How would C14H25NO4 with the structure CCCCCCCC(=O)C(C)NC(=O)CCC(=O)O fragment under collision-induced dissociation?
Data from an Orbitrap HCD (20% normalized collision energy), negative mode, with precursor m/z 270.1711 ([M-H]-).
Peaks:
98.025 85 C4H4NO2-
99.009 8 C4H3O3-
126.056 6 C6H8NO2-
170.155 5 C10H20NO-
208.170 12 C13H22NO-
226.181 17 C13H24NO2-
234.149 8 C14H20NO2-
252.159 93 C14H22NO3-
270.170 100 C14H24NO4-
